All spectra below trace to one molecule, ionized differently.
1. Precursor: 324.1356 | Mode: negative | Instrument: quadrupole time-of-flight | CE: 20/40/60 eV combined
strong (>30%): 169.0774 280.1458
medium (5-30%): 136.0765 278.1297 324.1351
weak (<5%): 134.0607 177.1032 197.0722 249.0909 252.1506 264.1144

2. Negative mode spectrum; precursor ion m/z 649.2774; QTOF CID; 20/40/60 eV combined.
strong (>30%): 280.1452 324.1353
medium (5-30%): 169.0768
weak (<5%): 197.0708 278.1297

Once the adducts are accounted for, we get 325.1429 from 324.1356 as [M-H]-; 325.1423 from 649.2774 as [2M-H]-.
Formula: C18H19N3O3
Fragments: from the [M-H]- precursor, 280.1458 C17H18N3O-, 278.1297 C17H16N3O-, 252.1506 C16H18N3-, 197.0722 C12H9N2O-, 169.0774 C11H9N2-
Smiles: O=C(O)C1CCCCN1C(=O)c1cnc(-c2ccccc2)nc1C
